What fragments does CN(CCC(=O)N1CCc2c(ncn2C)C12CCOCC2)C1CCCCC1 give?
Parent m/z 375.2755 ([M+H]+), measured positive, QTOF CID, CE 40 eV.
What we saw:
|M/Z|Abundance|annotation|
|:---|:---|:---|
|83.085|6|C6H11+|
|84.044|8|C4H6NO+|
|86.060|8|C4H8NO+|
|97.076|4|C5H9N2+|
|112.112|11|C7H14N+|
|114.128|14|C7H16N+|
|115.087|35|C5H11N2O+|
|126.128|11|C8H16N+|
|140.108|6|C8H14NO+|
|149.108|43|C9H13N2+|
|161.108|18|C10H13N2+|
|168.139|38|C10H18NO+|
|173.107|4|C11H13N2+|
|179.118|58|C10H15N2O+|
|197.165|100|C11H21N2O+|
|220.145|6|C12H18N3O+|
Ion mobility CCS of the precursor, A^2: 198.1
